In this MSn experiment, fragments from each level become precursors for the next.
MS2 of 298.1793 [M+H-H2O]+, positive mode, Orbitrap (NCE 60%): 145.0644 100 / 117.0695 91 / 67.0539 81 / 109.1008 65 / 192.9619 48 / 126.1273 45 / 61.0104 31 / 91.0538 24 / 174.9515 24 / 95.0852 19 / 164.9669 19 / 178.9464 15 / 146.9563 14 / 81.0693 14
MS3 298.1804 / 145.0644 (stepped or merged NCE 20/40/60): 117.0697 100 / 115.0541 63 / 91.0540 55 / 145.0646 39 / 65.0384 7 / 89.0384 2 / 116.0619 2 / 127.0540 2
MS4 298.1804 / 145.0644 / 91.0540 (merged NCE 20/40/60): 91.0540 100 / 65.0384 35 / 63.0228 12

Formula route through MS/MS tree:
C19H24NO2+, minus C9H15NO gives C10H9O+, minus C3H2O gives C7H7+
Formula: C19H25NO3
Class: Phenylpropanoic acids
Name: Mitiglinide
Smiles: O=C(O)C(CC(=O)N1CC2CCCCC2C1)Cc1ccccc1
